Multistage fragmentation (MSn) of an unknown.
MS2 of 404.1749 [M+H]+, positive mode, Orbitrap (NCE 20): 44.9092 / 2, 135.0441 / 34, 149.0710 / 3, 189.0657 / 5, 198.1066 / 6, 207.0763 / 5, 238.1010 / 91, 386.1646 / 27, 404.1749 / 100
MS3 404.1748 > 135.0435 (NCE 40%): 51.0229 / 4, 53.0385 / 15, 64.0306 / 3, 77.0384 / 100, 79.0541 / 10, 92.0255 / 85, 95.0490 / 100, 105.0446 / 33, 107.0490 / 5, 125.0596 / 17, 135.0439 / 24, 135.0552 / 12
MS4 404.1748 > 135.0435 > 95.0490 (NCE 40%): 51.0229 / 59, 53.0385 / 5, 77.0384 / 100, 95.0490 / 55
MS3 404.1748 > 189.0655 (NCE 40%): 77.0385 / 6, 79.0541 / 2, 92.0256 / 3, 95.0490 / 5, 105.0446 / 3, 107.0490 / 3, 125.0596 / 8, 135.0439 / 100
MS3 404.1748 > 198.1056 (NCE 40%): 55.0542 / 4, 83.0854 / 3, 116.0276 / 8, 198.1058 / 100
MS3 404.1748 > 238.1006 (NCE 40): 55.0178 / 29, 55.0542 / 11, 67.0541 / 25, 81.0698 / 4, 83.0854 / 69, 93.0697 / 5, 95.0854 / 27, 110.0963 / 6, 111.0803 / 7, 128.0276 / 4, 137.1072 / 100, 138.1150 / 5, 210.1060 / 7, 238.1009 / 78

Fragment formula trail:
C19H26N5O3S+ -(C11H19N5OS)-> C8H7O2+ -(C2O)-> C6H7O+
C19H26N5O3S+ -(C9H17N3OS)-> C10H9N2O2+
C19H26N5O3S+ -(C10H10N2O3)-> C9H16N3S+
C19H26N5O3S+ -(C8H10N2O2)-> C11H16N3OS+
formula: C19H25N5O3S
smiles: COc1ccc(C(=O)NNC(=O)CSc2nnc(C3CCCCC3)n2C)cc1
name: 2-[(5-cyclohexyl-4-methyl-4H-1,2,4-triazol-3-yl)sulfanyl]-N'-(4-methoxybenzoyl)acetohydrazide
